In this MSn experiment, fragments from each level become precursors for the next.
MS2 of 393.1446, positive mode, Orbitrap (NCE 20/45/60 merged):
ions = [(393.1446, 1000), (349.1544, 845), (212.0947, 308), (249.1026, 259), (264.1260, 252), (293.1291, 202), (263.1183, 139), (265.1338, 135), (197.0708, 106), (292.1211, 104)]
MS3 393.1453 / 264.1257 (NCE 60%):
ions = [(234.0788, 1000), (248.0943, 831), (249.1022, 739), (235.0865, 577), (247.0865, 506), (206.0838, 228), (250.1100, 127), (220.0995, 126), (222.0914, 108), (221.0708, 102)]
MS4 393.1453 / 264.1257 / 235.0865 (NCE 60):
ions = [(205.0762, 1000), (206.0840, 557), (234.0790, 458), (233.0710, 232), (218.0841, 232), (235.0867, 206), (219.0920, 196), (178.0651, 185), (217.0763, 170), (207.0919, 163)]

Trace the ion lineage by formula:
C22H21N2O5+, minus C5H5O4 gives C17H16N2O+, minus C2H5 gives C15H11N2O+
1. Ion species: [M+H]+
2. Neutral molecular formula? C22H20N2O5
3. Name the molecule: 7-Ethyl-10-hydroxycamptothecin
4. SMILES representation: CCc1c2c(nc3ccc(O)cc13)-c1cc3c(c(=O)n1C2)COC(=O)C3(O)CC
